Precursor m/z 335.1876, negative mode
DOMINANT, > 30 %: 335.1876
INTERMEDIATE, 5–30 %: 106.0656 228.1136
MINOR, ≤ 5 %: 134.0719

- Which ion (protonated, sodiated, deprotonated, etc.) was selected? [M-H]-
- Molecular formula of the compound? C20H24N4O
- Fragmentation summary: 228.1136 C13H14N3O-; 106.0656 C7H8N-
- Neutral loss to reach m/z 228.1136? C7H9N
- 2D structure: Cc1cccc(NC(=O)C2CCN(c3ccc(C4CC4)nn3)CC2)c1
- Instrument: Orbitrap ID-X
- Which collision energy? 20% (normalized)
